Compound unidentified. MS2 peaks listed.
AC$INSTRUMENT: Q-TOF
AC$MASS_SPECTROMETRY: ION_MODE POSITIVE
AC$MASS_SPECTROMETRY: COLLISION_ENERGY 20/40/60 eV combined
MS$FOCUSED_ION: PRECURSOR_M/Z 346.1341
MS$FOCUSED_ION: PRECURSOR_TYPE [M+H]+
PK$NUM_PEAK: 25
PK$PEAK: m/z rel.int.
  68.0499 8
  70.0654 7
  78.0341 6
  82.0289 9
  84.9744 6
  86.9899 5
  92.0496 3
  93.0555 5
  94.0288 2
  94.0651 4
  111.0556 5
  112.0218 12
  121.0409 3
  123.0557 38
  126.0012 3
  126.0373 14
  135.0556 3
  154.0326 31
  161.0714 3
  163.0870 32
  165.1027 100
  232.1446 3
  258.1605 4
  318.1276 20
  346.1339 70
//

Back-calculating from [M+H]+, 346.1341 - 1.0073 yields a neutral mass of 345.1268 Da.
Formula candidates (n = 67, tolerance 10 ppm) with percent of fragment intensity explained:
C13H20FN5O3S -0.8 ppm, 91%
C14H24N3O3PS -2.2 ppm, 90%
C16H19N5O2S +2.5 ppm, 98%
Looks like C16H19N5O2S is the answer: fragments fit, +2.5 ppm, RDBE 10.
Identify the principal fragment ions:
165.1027 C9H13N2O+, loss of C7H7N3OS
163.0870 C9H11N2O+, loss of C7H9N3OS
123.0557 C6H7N2O+, loss of C10H13N3OS
94.0651 C6H8N+, loss of C10H12N4O2S
93.0555 C6H7N+, loss of C10H13N4O2S
82.0289 C4H4NO+, loss of C12H16N4OS
78.0341 C5H4N+, loss of C11H16N4O2S
70.0654 C4H8N+, loss of C12H12N4O2S; pyrrolinium (proline/pyrrolidine immonium)
68.0499 C4H6N+, loss of C12H14N4O2S
Which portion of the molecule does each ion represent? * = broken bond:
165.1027 *Oc1cccnc1N1CCCC1
163.0870 *Oc1cccnc1N1CCCC1
82.0289 *OC1CCN(*)C1
78.0341 *c1cccnc1*
With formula C16H19N5O2S, the structure that explains the spectrum is c1(N2CCCC2)ncccc1OC1CCN(C(=O)c2csnn2)C1.
